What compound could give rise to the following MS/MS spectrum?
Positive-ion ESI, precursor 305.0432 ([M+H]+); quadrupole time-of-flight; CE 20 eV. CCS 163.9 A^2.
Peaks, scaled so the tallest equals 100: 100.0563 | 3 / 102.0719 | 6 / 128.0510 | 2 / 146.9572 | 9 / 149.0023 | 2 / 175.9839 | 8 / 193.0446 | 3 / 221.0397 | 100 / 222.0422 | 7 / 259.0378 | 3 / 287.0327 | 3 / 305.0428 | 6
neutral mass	304.0352
precursor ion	C11H14FN2O3S2+
fragments	221.0397 C7H10FN2O3S+, 175.9839 C5H6NO2S2+, 146.9572 C4H3O2S2+, 102.0719 C5H9FN+, 100.0563 C5H7FN+
formula	C11H13FN2O3S2
rdbe	6
groups	amide; sulfonamide; thiophene
smiles	O=C(CNS(=O)(=O)c1cccs1)N1CCC=C(F)C1
